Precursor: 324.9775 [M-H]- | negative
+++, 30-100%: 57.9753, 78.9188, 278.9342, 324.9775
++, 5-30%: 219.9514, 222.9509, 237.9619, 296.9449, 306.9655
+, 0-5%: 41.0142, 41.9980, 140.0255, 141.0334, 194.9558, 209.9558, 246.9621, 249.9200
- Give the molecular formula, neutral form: C11H11BrN4OS
- Neutral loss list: H2O (water) to 306.9655; C2H4 (ethylene) to 296.9449
- Rings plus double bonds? 8
- Which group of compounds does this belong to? Aryl thioethers
- 2D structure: CCSc1nc(=O)c(-c2cc(Br)ccc2N)n[nH]1
- Which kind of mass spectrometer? Orbitrap ID-X, MSn scans merged into one pseudo-MS2
- Energy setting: stepped or merged NCE 20/40/45/60
